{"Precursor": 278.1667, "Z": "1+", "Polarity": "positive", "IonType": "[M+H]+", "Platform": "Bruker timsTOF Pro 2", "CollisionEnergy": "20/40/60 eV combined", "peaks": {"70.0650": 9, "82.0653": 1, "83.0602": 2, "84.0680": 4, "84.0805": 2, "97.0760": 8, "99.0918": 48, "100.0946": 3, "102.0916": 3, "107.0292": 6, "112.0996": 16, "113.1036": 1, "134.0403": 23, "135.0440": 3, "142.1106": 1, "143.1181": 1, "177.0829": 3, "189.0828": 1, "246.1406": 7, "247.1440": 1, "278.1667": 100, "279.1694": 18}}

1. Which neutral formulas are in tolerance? C15H20FN3O (+1.4 ppm), C18H19N3 (+5.5 ppm), C10H20F5N3 (+6.1 ppm), C10H23N5O2S (+7.9 ppm); 10 CHNOPSFCl formulas within 10 ppm
2. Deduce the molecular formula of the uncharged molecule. C15H20FN3O
3. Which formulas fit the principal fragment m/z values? 134.0403 C8H5FN+; 112.0996 C6H12N2+; 99.0918 C5H11N2+
4. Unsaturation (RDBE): 7
5. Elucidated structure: COCCN1CCN(Cc2ccc(F)cc2C#N)CC1
6. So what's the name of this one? 5-fluoro-2-{[4-(2-methoxyethyl)piperazin-1-yl]methyl}benzonitrile
